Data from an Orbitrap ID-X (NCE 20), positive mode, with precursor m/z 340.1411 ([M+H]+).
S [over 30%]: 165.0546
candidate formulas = C14H26FNO3S2 (0.0 ppm), C10H22F4N3O3P (+1.0 ppm), C17H17N5O3 (+2.0 ppm); 23 CHNOPSFCl formulas within 5 ppm
formula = C17H17N5O3
smiles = COc1cccc(C(=O)Nc2ccc(C)c(-n3cnnn3)c2)c1OC
